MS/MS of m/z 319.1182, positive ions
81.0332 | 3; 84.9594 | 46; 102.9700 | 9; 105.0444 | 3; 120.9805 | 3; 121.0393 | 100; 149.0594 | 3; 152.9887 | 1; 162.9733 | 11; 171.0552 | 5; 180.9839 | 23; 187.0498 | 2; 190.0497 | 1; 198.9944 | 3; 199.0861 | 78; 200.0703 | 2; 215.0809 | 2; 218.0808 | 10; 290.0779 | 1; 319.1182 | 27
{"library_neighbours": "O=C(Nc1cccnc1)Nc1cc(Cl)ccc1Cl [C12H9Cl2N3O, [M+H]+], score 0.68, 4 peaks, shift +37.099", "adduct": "[M+H]+", "formula": "C18H14N4O2", "smiles": "CCn1cc(-c2nc(-c3ccncc3)no2)c(=O)c2ccccc21", "instrument": "Orbitrap ID-X", "collision_energy": "NCE 45"}
